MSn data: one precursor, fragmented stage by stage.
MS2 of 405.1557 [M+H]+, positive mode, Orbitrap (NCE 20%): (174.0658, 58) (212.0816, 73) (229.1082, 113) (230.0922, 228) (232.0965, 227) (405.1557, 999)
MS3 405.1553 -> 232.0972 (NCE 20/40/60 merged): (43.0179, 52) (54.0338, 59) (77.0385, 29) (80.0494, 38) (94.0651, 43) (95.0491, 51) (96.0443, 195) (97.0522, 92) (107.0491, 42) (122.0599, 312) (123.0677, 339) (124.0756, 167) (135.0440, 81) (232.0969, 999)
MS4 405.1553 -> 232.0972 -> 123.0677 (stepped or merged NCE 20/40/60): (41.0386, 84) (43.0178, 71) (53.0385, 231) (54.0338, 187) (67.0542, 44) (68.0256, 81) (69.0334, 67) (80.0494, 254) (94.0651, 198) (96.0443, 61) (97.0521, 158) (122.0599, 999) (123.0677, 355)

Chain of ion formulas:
C22H21N4O4+ -(C9H7N3O)-> C13H14NO3+ -(C6H5O2)-> C7H9NO+
Question: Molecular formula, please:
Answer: C22H20N4O4
Question: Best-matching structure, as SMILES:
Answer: C1(CC(=O)N2CC(n3nc(-c4ccncc4)ccc3=O)C2)COc2ccccc2O1
